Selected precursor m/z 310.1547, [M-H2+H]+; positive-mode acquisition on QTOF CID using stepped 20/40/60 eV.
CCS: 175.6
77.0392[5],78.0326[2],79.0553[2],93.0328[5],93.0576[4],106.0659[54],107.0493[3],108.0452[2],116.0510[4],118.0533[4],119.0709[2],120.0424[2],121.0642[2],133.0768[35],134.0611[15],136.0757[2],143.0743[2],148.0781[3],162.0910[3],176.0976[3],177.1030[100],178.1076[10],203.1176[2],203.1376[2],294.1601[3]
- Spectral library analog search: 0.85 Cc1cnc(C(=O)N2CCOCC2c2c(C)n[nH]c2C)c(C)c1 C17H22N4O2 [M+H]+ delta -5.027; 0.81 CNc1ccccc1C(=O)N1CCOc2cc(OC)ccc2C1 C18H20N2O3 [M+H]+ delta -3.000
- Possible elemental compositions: C18H21N3O2 (-1.0 ppm), C9H23FN7O2P (-1.3 ppm), C15H22FN3O3 (-4.6 ppm), C16H20F3N3 (+6.9 ppm); 25 CHNOPSFCl formulas within 10 ppm
- Formula: C18H21N3O2
- Can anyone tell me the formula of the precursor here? C18H20N3O2+
- Annotated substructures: amide, phenol, aniline nitrogen, benzene ring, pyridine, piperazine
- Identify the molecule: 4-[4-(3-ethylpyridine-2-carbonyl)piperazin-1-yl]phenol
- Connectivity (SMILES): CCc1cccnc1C(=O)N1CCN(c2ccc(O)cc2)CC1
